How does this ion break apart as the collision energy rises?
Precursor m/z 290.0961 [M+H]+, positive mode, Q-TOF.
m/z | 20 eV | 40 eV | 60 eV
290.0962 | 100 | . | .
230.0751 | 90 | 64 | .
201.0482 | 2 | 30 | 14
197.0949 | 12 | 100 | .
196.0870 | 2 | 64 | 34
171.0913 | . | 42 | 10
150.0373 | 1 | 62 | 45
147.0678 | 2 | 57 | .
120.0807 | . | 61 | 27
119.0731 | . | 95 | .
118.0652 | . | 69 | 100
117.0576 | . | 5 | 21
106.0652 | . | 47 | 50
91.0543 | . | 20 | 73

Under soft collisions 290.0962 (C14H16N3O2S+) leads; under hard collisions 118.0652 (C8H8N+) leads.
Identify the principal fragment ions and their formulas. 230.0751 C12H12N3S+; 201.0482 C11H9N2S+; 150.0373 C8H8NS+; 147.0678 C9H9NO+; 120.0807 C8H10N+; 119.0731 C8H9N+; 118.0652 C8H8N+; 117.0576 C8H7N+
Q: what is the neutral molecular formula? C14H15N3O2S
Structure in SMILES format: C(=O)(COC)Nc1ccc(Sc2ncccn2)cc1C
Best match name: 2-methoxy-N-[2-methyl-4-(pyrimidin-2-ylsulfanyl)phenyl]acetamide
